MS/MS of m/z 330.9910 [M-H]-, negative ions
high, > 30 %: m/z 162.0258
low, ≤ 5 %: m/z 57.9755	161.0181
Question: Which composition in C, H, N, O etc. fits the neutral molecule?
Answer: C15H13BrN2S
Question: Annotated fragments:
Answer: 162.0258 C8H6N2S-; 161.0181 C8H5N2S-
Question: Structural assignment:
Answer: Cc1ccc2nc(SCc3ccc(Br)cc3)[nH]c2c1
Question: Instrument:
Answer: Orbitrap ID-X
Question: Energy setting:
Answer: NCE 60
